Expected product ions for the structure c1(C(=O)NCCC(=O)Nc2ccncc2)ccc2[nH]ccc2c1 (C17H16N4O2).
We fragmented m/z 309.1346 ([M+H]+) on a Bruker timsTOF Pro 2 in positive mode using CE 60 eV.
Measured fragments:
>30%: m/z 95.0613 [C5H7N2+]; 116.0504 [C8H6N+]; 144.0457 [C9H6NO+]
5-30%: m/z 78.0351 [C5H4N+]; 89.0397; 96.0453
